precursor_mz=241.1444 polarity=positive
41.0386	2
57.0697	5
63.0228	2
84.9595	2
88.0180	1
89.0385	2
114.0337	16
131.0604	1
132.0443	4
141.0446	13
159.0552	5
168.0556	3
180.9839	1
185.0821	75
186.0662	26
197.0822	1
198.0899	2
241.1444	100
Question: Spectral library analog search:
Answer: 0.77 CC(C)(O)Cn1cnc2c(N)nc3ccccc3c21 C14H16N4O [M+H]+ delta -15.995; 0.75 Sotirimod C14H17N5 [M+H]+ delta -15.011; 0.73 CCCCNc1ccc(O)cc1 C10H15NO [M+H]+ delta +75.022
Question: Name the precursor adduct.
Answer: [M+H]+
Question: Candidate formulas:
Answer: C10H21FO5 (-0.7 ppm), C6H20N6O2S (+1.2 ppm), C14H16N4 (-1.6 ppm), C13H20O4 (+4.0 ppm), C11H22F2OS (+4.9 ppm)
Question: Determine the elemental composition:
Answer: C14H16N4
Question: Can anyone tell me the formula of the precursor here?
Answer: C14H17N4+
Question: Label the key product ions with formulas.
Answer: 185.0821 C10H9N4+; 57.0697 C4H9+
Question: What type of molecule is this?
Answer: Organoheterocyclic compounds > Quinolines and derivatives > Imidazoquinolines
Question: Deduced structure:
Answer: CC(C)Cn1cnc2c(N)nc3ccccc3c21
Question: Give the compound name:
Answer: Imiquimod
Question: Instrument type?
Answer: Orbitrap ID-X, MSn scans merged into one pseudo-MS2
Question: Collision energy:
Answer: stepped or merged NCE 20/40/45/60
